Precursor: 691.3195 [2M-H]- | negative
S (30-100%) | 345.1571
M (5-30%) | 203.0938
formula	C17H22N4O4
precursor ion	C34H43N8O8-
fragments	345.1571 C17H21N4O4-, 203.0938 C10H11N4O-
rdbe	9
name	2-(4-{1,3,6-trimethyl-1H-pyrazolo[3,4-b]pyridine-5-amido}oxan-4-yl)acetic acid
smiles	Cc1nc2c(cc1C(=O)NC1(CC(=O)O)CCOCC1)c(C)nn2C
instrument	Bruker timsTOF Pro 2
collision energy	40 eV
ccs	249.2
